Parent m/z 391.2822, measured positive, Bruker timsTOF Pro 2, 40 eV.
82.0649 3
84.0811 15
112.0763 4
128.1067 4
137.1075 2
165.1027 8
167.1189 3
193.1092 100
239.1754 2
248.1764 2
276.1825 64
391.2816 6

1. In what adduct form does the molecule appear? [M+H]+
2. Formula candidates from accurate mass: C20H34N6O2 (+1.5 ppm), C25H39FS (-1.9 ppm), C20H42N2OS2 (+2.7 ppm); 24 CHNOPSFCl formulas within 10 ppm
3. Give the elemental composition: C20H34N6O2
4. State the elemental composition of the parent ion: C20H35N6O2+
5. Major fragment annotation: 276.1825 C14H22N5O+, 193.1092 C9H13N4O+, 84.0811 C5H10N+
6. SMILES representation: Cc1c(C(=O)N2CCCC2CN2CC(C)OC(C)C2)nnn1C1CCNCC1
